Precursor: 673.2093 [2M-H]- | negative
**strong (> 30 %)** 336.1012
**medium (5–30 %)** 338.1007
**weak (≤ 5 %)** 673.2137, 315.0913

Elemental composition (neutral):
C17H20ClNO4
Which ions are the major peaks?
336.1012 C17H19ClNO4-
Instrument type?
Bruker timsTOF Pro 2
Which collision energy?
20 eV
CCS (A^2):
244.1
